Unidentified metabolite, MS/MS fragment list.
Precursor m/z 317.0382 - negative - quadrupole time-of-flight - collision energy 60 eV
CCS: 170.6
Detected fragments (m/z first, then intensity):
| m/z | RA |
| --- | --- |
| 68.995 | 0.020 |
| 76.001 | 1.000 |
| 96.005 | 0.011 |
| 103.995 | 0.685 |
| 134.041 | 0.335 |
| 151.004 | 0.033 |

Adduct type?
[M-H]-
What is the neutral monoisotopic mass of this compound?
318.0450
Precursor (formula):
C13H9F4N2OS-
Formula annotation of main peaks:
103.995 C3F2NO-; 76.001 C2F2N-
Interpret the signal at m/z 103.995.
C3F2NO-
Which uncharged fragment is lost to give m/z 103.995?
C10H9F2NS
Formula:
C13H10F4N2OS
Equivalents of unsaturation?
8
Substructures:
amide, benzene ring, thiazole, trifluoromethyl, aryl fluoride
Structure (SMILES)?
O=C(NCC(F)(F)F)c1cnc(Cc2ccc(F)cc2)s1
